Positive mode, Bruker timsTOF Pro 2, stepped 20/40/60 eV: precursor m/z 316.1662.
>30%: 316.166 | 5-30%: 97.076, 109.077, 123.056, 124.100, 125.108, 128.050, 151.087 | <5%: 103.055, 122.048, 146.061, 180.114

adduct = [M+H]+
candidate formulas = C11H27Cl2N5O (-1.1 ppm), C17H21N3O3 (+2.0 ppm), C10H18FN9O2 (+6.9 ppm), C14H25N3O3S (-8.7 ppm); 34 CHNOPSFCl formulas within 10 ppm
formula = C17H21N3O3
fragments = 180.114 C9H14N3O+, 151.087 C8H11N2O+, 128.050 C9H6N+, 125.108 C7H13N2+, 124.100 C7H12N2+, 123.056 C6H7N2O+, 109.077 C6H9N2+, 97.076 C5H9N2+
groups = carboxylic acid; amide; benzene ring; pyrazole
smiles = CCn1nc(C)c(C(=O)NCC(C(=O)O)c2ccccc2)c1C
